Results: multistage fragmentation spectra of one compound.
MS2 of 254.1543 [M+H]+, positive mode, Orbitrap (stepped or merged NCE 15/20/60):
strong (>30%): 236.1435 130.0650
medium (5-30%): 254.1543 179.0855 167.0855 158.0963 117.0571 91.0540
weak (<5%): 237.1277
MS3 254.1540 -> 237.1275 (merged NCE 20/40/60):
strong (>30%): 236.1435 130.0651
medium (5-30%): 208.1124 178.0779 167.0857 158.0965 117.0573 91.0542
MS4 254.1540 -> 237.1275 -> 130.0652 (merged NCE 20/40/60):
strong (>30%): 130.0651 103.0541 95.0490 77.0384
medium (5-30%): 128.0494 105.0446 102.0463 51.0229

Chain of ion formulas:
C17H20NO+ -(H3N)-> C17H17O+
{"formula": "C17H19NO", "smiles": "OC(c1ccccc1)(c1ccccc1)C1CCCN1"}
